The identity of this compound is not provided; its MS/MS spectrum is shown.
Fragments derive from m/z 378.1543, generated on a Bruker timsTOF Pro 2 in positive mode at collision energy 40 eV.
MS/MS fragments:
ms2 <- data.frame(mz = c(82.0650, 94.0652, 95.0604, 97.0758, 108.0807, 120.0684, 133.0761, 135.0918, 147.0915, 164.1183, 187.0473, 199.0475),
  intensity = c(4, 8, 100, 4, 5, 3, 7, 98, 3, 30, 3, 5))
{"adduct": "[M+H]+", "formula": "C18H18F3N5O", "groups": "tertiary amine, benzene ring, pyrrolidine, pyrazole, trifluoromethyl", "smiles": "Cn1cc(C2CCCN2Cc2nc(-c3cccc(C(F)(F)F)c3)no2)cn1"}
